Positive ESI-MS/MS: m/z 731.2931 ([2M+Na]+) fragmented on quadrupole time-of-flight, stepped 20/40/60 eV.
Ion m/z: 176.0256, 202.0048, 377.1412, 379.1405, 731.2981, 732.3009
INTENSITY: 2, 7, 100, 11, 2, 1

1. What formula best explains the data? C19H22N4OS
2. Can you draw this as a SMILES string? C(=O)(NCc1cn2ccsc2n1)NC1CCC(C)(C)c2ccccc21
